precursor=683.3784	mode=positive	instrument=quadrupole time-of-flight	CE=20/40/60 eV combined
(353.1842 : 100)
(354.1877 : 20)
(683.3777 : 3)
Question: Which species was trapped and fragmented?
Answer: [2M+Na]+
Question: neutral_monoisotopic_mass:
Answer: 330.1943
Question: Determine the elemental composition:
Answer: C19H26N2O3
Question: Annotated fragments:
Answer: 353.1842 C19H26N2NaO3+
